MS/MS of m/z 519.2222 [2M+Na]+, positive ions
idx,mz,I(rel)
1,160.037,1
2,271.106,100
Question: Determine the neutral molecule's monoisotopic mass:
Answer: 248.1161
Question: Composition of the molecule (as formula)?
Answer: C13H16N2O3
Question: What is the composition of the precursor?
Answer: C26H32N4NaO6+
Question: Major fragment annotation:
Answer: 271.106 C13H16N2NaO3+
Question: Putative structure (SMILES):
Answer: Cc1cccc(C(=O)N2CCC(C)(C(=O)O)C2)n1
Question: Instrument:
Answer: Bruker timsTOF Pro 2
Question: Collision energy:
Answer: 40 eV
Question: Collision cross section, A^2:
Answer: 213.4
